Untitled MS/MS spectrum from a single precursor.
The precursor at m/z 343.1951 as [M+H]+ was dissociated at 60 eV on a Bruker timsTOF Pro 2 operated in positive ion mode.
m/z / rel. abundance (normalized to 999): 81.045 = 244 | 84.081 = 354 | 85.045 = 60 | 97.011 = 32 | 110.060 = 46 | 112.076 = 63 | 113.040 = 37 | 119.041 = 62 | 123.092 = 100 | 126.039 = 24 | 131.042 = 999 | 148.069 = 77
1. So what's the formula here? C16H24F2N4O2
2. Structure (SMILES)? CC(C)(C)C(=O)N1CCCC(C(=O)NCc2nccn2C(F)F)C1
